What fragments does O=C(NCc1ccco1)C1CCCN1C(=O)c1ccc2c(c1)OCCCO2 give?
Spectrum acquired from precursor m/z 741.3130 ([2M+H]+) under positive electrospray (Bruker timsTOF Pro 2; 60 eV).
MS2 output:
177.0554	100	C10H9O3+
246.1129	14	C14H16NO3+
274.1076	7	C15H16NO4+
CCS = 267.0
